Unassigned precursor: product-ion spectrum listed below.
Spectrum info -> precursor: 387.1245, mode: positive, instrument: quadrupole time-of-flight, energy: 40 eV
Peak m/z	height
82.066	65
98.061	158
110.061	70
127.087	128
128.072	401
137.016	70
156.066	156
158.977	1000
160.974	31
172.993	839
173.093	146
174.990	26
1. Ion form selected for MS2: [M+H]+
2. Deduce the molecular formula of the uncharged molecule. C18H24Cl2N2O3
3. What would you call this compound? 5-{[3-(3,4-dichlorophenyl)pentan-3-yl]carbamoyl}piperidine-2-carboxylic acid
4. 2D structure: CCC(CC)(NC(=O)C1CCC(C(=O)O)NC1)c1ccc(Cl)c(Cl)c1
